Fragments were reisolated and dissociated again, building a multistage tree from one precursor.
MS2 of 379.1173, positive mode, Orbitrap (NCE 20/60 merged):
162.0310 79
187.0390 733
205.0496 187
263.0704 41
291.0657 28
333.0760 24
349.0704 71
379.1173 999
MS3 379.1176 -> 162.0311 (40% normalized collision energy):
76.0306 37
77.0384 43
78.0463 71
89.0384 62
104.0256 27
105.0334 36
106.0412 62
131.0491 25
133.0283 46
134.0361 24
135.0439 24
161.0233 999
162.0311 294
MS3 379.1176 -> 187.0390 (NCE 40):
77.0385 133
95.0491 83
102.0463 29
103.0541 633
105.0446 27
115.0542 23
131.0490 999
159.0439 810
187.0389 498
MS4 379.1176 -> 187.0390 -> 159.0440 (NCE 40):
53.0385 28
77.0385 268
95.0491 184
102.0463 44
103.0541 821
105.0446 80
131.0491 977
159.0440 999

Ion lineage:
C22H19O6+ -(C13H13O3)-> C9H6O3+
C22H19O6+ -(C11H12O3)-> C11H7O3+ -(CO)-> C10H7O2+
Adduct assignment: [M+H]+. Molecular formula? C22H18O6. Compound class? Phenylpropanoids and polyketides / Isoflavonoids. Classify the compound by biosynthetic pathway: Shikimates and Phenylpropanoids > Isoflavonoids > Isoflavones. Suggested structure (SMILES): COc1cc2c(cc1-c1coc3c4c(ccc3c1=O)OC(C)(C)C=C4)OCO2. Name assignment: Jamaicin.
